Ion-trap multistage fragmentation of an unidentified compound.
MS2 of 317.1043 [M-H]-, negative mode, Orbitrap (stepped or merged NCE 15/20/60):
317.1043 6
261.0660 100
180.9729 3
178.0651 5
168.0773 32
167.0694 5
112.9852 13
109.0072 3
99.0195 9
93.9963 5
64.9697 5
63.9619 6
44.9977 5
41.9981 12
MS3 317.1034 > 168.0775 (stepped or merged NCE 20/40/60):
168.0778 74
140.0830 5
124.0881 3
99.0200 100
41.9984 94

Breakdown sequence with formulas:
C10H17N6O4S- -(C3H7N3O2S)-> C7H10N3O2-
Q: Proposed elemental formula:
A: C10H18N6O4S
Q: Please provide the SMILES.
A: CNS(=O)(=O)N1CCN(C(=O)Cn2ncn(C)c2=O)CC1
